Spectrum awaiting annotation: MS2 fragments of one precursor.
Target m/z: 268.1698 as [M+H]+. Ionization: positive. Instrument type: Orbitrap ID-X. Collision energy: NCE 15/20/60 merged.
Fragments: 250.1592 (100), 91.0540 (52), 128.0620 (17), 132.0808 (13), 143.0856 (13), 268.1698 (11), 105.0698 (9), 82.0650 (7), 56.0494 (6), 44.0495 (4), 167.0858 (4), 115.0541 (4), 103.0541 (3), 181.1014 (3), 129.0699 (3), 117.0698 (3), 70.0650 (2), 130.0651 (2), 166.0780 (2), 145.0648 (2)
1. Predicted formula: C18H21NO
2. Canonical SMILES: OC(c1ccccc1)(c1ccccc1)C1CCNCC1
3. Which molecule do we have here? Azacyclonol
